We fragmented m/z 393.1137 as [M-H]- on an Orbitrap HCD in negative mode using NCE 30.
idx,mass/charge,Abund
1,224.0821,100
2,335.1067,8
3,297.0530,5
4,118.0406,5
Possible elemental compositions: C19H18N6O2S (-0.6 ppm), C26H18O4 (+1.2 ppm), C19H15F5N4 (-1.8 ppm); 88 CHNOPSFCl formulas within 5 ppm
Formula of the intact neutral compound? C19H18N6O2S
Elemental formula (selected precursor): C19H17N6O2S-
Q: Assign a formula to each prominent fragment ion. 224.0821 C13H10N3O-; 118.0406 C6H4N3-
What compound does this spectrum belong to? 2-[2-(2H-1,2,3-benzotriazol-2-yl)-4-methylphenoxy]-N-(5-ethyl-1,3,4-thiadiazol-2-yl)acetamide
Elucidated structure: O(CC(=O)Nc1nnc(CC)s1)c1ccc(C)cc1-n1nc2ccccc2n1
